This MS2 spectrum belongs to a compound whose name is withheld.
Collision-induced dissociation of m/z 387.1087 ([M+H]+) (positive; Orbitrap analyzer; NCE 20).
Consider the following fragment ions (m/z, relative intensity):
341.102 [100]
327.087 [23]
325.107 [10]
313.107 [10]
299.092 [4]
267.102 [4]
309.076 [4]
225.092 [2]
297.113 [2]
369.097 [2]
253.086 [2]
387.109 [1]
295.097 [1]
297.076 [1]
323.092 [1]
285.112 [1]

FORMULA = C20H18O8
SMILES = COc1c(C2=CC(=O)CC(OC)C(=O)O2)cc(O)c(-c2ccc(O)cc2)c1O
